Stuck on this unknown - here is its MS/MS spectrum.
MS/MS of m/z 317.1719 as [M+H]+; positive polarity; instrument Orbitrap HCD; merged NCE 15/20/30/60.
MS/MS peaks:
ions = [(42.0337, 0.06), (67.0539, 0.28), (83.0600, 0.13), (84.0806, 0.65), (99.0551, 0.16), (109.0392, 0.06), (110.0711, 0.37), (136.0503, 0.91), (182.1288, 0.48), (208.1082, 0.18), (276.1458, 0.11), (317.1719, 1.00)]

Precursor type [M+H]+; M(neutral) = 317.1719 - 1.0073 = 316.1646 Da.
Exam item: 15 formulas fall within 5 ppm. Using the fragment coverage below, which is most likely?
C15H20N6O2 -0.5 ppm, 100%
C15H28N2OS2 +1.0 ppm, 43%
C12H24ClF3N4 +1.5 ppm, 51%
C10H21ClN10 +2.2 ppm, 74%
C12H21FN6O3 -4.1 ppm, 100%
Coverage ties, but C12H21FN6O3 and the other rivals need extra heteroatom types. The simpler C15H20N6O2 is right (-0.5 ppm; RDBE 9).
Product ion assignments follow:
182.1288 C9H16N3O+, loss of C6H5N3O
136.0503 C6H6N3O+, loss of C9H15N3O
110.0711 C5H8N3+, loss of C10H13N3O2
84.0806 C5H10N+, loss of C10H11N5O2
67.0539 C5H7+, loss of C10H14N6O2
Fragment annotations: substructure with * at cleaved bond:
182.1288 *NC1CCCC1Oc1cnn(C)c1
136.0503 *C(=O)Nc1cnc(C)nc1
110.0711 *Nc1cnc(C)nc1
84.0806 *NC1CCCC1*
The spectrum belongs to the C15H20N6O2 compound Cc1ncc(NC(=O)NC2CCCC2Oc2cnn(C)c2)cn1.
